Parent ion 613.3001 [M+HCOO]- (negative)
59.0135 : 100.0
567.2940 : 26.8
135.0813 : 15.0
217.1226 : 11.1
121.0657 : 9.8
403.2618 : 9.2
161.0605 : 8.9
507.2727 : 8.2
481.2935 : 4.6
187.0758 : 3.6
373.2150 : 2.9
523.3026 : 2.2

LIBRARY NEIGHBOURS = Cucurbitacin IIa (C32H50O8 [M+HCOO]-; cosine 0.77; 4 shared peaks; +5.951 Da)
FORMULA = C33H44O8
FRAGMENTS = 567.2940 C33H43O8-; 217.1226 C14H17O2-; 135.0813 C9H11O-; 121.0657 C8H9O-; 59.0135 C2H3O2-
DIAGNOSTIC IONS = 59.0135 = acetate or sugar cross-ring ion
SMILES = CC(=O)OC1CC2(C)C(CCC3C4(C)C=CC(=O)C(C)C4C(OC(C)=O)C(=O)C32C)C1=C(CCC=C(C)C)C(=O)O
NAME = helvolic acid
REPORTED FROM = Aspergillus fumigatus, Aspergillus terreus, Aspergillus sydowii and others
INSTRUMENT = Orbitrap ID-X, MSn scans merged into one pseudo-MS2
COLLISION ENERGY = NCE 15/20/40/60 merged
